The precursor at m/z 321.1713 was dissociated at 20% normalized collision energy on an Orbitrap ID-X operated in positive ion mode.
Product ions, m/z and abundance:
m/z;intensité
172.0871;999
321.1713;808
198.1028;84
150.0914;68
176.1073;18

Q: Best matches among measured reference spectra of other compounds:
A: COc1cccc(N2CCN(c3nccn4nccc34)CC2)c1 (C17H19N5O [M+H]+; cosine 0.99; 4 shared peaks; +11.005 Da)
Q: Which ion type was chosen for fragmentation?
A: [M+H]+
Q: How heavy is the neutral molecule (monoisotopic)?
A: 320.1637
Q: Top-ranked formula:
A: C19H20N4O
Q: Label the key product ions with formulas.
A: 198.1028 C12H12N3+; 172.0871 C10H10N3+; 150.0914 C9H12NO+
Q: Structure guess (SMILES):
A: COc1ccccc1N1CCN(c2cnc3ccccc3n2)CC1
Q: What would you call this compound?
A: 2-[4-(2-methoxyphenyl)piperazin-1-yl]quinoxaline
